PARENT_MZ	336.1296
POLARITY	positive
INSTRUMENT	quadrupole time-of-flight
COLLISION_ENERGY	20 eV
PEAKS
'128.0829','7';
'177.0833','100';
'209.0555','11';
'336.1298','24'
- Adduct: [M+H]+
- Calc. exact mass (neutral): 335.1216
- Chemical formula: C15H18FN5OS
- Annotate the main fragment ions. 209.0555 C10H10FN2S+, 177.0833 C10H10FN2+, 128.0829 C5H10N3O+
- Structure, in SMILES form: CCn1c(CSc2nncn2CCOC)nc2cc(F)ccc21
- Compound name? 1-ethyl-5-fluoro-2-({[4-(2-methoxyethyl)-4H-1,2,4-triazol-3-yl]sulfanyl}methyl)-1H-1,3-benzodiazole
